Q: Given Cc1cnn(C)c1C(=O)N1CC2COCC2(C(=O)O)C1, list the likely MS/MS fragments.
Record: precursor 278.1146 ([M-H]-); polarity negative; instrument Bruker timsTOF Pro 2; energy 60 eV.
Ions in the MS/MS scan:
68.0512/100
81.0331/12
83.0510/6
95.0617/17
95.0754/4
108.0450/15
122.0241/2
